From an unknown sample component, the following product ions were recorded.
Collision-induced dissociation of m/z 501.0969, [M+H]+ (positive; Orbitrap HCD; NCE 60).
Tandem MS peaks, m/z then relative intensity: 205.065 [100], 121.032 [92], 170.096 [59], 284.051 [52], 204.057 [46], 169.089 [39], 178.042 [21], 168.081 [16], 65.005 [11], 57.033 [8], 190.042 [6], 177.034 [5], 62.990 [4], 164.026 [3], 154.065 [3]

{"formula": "C21H20ClF3N4O3S", "name": "Rilematovir", "smiles": "CS(=O)(=O)CCCn1c(Cn2c(=O)n(CC(F)(F)F)c3ccncc32)cc2cc(Cl)ccc21"}
